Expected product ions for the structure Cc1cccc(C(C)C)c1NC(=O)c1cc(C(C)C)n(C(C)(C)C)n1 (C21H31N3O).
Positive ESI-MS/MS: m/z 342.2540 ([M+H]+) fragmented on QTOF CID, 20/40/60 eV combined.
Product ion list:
+++ (>30%): m/z 137.0715 [C7H9N2O+]; 286.1931 [C17H24N3O+]
++ (5-30%): m/z 122.0483; 244.1455 [C14H18N3O+]
+ (<5%): m/z 108.0816 [C7H10N+]; 342.2553 [C21H32N3O+]
